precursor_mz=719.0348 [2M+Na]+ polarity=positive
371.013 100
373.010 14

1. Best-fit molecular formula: C15H12N2O4S2
2. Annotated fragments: 371.013 C15H12N2NaO4S2+
3. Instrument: Bruker timsTOF Pro 2
4. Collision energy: 20 eV
